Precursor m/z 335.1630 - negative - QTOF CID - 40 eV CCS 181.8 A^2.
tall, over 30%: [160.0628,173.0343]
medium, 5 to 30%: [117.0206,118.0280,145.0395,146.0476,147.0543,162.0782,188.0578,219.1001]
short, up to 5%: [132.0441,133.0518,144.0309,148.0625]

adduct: [M-H]-
formula: C18H20N6O
smiles: c12[nH]cnc1ncnc2N(C)CC(=O)N(C)C1Cc2ccccc2C1
